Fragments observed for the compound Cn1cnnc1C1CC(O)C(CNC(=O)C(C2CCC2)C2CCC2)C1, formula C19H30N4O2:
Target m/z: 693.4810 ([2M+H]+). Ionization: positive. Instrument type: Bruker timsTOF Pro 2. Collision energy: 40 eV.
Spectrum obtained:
197.1402 [15], 329.2349 [6], 347.2446 [100]
